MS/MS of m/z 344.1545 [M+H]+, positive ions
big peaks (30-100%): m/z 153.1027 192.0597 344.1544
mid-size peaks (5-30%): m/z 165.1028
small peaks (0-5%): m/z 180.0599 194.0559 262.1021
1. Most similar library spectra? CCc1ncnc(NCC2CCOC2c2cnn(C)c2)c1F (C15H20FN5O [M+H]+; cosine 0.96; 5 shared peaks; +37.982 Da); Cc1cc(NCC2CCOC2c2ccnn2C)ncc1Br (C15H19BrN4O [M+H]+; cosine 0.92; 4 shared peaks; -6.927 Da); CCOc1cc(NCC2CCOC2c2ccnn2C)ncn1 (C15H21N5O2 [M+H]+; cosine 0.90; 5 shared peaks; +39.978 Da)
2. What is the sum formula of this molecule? C17H21N5OS
3. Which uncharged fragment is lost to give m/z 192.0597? C8H12N2O
4. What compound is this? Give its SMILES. Cc1nc(NCC2CCOC2c2ccnn2C)c2c(C)csc2n1
5. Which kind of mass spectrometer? Bruker timsTOF Pro 2
6. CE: 20 eV
7. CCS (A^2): 177.8
